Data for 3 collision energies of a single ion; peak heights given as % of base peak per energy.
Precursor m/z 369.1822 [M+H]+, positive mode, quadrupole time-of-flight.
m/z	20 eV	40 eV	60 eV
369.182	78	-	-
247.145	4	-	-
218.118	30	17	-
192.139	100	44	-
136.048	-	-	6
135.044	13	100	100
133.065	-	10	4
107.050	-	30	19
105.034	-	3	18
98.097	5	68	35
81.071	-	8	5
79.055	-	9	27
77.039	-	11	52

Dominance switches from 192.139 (C12H18NO+) to 135.044 (C8H7O2+) across the collision energy range.
Fragments: 218.118 C13H16NO2+; 192.139 C12H18NO+; 135.044 C8H7O2+; 107.050 C7H7O+; 105.034 C7H5O+; 98.097 C6H12N+; 79.055 C6H7+; 77.039 C6H5+
Formula: C21H24N2O4
Smiles: O=C(NCc1cccc2c1OCO2)N1CCC(COc2ccccc2)CC1
